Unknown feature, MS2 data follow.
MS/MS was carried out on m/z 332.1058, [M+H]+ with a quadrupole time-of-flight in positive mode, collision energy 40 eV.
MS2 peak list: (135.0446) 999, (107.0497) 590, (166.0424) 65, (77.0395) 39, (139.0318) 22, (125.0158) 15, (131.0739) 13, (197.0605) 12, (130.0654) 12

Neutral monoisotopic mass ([M+H]+): 332.1058 - 1.0073 = 331.0985 Da
68 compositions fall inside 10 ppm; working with C18H18ClNO3 (+3.0 ppm; RDBE 10).
Annotated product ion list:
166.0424 C9H9ClN+, loss of C9H10O3
135.0446 C8H7O2+, loss of C10H12ClNO
107.0497 C7H7O+, loss of C11H12ClNO2
77.0395 C6H5+, loss of C12H14ClNO3; phenyl
Bond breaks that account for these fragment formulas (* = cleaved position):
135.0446 *Cc1ccc(C(=O)O)cc1
107.0497 *C(=O)c1ccc(*)cc1
The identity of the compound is O=C(O)c1ccc(CN2CCOC(c3ccc(Cl)cc3)C2)cc1, formula C18H18ClNO3.
